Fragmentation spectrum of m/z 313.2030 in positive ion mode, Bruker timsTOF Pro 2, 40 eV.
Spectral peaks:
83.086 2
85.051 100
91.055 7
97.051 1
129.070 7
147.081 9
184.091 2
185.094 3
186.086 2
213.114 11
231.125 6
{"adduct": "[M+H]+", "formula": "C18H24N4O", "groups": "amide, benzene ring", "smiles": "O=C(CCCc1ccccc1)Nc1ncn(C2CCCCC2)n1"}
